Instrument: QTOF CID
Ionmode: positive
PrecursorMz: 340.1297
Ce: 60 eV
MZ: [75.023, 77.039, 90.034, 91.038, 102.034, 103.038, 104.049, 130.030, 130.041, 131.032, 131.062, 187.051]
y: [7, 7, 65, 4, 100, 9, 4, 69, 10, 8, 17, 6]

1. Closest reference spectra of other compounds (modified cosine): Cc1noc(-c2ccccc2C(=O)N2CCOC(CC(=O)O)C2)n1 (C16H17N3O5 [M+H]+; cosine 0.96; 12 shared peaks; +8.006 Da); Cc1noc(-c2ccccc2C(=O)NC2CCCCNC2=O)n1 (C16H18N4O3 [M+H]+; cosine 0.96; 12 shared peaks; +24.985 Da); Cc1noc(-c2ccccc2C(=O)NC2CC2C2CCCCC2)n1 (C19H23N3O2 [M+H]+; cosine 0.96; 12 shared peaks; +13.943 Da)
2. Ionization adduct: [M+H]+
3. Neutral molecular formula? C18H17N3O4
4. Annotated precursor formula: C18H18N3O4+
5. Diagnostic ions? 77.039 = phenyl
6. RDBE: 12
7. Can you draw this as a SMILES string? Cc1noc(-c2ccccc2C(=O)Nc2ccc(OCCO)cc2)n1
